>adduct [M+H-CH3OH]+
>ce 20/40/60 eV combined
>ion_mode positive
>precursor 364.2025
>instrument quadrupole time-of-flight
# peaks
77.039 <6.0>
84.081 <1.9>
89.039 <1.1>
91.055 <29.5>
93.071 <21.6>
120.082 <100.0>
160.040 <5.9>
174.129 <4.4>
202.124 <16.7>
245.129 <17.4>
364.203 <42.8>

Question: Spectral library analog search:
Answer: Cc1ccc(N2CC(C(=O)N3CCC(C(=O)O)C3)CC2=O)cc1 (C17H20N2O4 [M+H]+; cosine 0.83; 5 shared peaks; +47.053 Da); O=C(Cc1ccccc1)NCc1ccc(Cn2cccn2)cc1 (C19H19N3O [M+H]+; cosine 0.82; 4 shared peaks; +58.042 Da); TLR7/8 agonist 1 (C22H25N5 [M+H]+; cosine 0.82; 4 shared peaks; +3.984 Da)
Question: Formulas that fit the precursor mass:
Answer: C23H29N3O3 (+1.4 ppm), C17H30N7O2P (+4.0 ppm), C20H30F5NO (-8.4 ppm), C15H30FN5O6 (+8.7 ppm); 52 CHNOPSFCl formulas within 10 ppm
Question: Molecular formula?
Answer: C23H29N3O3
Question: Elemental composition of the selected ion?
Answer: C22H26N3O2+
Question: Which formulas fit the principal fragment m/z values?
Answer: 245.129 C14H17N2O2+; 202.124 C13H16NO+; 174.129 C12H16N+; 160.040 C9H6NO2+; 120.082 C8H10N+; 93.071 C7H9+; 91.055 C7H7+; 77.039 C6H5+
Question: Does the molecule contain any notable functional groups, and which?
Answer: amide, methoxy, urea, benzene ring, piperidine
Question: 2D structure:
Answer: COCc1ccccc1CNC(=O)NCc1ccc(C(=O)N2CCCCC2)cc1
